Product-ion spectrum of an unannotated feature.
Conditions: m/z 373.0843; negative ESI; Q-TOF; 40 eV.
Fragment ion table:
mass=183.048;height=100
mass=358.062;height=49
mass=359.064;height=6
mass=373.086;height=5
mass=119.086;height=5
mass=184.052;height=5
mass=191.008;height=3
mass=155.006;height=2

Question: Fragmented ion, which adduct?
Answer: [M-H]-
Question: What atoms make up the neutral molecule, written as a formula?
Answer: C16H17F3N2O3S
Question: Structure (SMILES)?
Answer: COc1ccc(NS(=O)(=O)c2ccc(C(C)C)cc2)c(C(F)(F)F)n1
